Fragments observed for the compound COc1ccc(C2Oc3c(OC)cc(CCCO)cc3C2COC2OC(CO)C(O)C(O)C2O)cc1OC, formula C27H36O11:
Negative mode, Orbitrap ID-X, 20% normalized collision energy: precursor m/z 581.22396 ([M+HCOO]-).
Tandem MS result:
161.04565 100; 101.02443 68; 44.99802 41; 517.20679 38; 71.01375 34; 113.02452 28; 535.21680 23; 73.02940 20; 159.03006 18; 85.02948 15; 59.01371 11; 89.02430 9; 143.03513 7; 99.00884 7; 43.01880 6; 83.01391 3; 119.03509 3; 97.02975 3; 581.22272 3
